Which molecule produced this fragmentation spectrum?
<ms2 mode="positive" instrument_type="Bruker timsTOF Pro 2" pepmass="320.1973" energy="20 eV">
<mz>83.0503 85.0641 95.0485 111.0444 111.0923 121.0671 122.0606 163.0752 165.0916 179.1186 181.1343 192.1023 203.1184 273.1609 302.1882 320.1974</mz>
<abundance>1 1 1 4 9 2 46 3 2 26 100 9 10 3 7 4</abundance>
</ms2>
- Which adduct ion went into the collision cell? [M+H]+
- If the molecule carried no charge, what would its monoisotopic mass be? 319.1896
- What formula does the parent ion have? C17H26N3O3+
- MS2 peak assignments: 302.1882 C17H24N3O2+; 203.1184 C12H15N2O+; 192.1023 C11H14NO2+; 181.1343 C10H17N2O+; 179.1186 C10H15N2O+; 122.0606 C7H8NO+; 111.0923 C6H11N2+; 111.0444 C6H7O2+
- Interpret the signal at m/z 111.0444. C6H7O2+
- Determine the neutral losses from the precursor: H2O (water) to 302.1882
- Formula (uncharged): C17H25N3O3
- Calculate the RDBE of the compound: 7
- Detected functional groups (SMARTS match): alcohol, secondary amine, furan, pyrazole
- Structural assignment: Cc1nn(C)c(C)c1C1OCCC1CNCc1ccc(CO)o1
- Compound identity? {5-[({[2-(1,3,5-trimethyl-1H-pyrazol-4-yl)oxolan-3-yl]methyl}amino)methyl]furan-2-yl}methanol
